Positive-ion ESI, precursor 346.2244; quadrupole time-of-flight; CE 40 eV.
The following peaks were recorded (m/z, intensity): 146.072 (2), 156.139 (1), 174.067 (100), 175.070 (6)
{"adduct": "[M+H]+", "formula": "C18H27N5O2", "fragments": "174.067 C9H8N3O+", "groups": "amide, tertiary amine, morpholine, pyrazole, pyrimidine", "smiles": "Cc1cc(C)n2ncc(C(=O)NCC3CN(CC(C)C)CCO3)c2n1"}
